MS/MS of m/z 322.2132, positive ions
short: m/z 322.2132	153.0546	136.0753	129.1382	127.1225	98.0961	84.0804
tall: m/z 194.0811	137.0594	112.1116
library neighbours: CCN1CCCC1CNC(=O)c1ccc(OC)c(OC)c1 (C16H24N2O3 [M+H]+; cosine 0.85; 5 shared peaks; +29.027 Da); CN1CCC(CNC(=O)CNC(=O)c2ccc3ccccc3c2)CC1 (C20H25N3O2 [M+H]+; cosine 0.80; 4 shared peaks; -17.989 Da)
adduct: [M+H]+
formula: C17H27N3O3
fragments: 194.0811 C10H12NO3+, 137.0594 C8H9O2+, 112.1116 C7H14N+
smiles: CCN1CCCC1CNCc1ccc(OCC(N)=O)c(OC)c1
instrument: Orbitrap ID-X
collision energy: 30% (normalized)
